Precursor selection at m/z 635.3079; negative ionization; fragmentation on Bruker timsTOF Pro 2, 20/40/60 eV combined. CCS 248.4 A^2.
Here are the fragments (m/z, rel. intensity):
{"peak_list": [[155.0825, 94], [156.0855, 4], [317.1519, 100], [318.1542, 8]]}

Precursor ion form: [2M-H]-
Which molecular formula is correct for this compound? C17H22N2O4
What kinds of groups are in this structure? carboxylic acid, amide, lactam, benzene ring
Predicted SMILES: N1(C)CCC(C(=O)NCC(C)(C(=O)O)c2ccccc2)CC1=O
